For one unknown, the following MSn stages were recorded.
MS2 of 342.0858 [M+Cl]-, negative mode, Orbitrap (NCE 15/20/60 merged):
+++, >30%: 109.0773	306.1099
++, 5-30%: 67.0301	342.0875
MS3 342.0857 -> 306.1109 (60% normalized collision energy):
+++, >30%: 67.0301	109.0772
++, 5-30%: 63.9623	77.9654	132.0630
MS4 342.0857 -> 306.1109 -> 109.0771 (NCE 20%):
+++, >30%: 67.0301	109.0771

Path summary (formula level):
C12H19ClF2N3O2S- -(ClH)-> C12H18F2N3O2S- -(C6H9F2NO2S)-> C6H9N2-
What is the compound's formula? C12H19F2N3O2S. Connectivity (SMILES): CC(C)n1cc(S(=O)(=O)NC2CCC(F)(F)CC2)cn1.
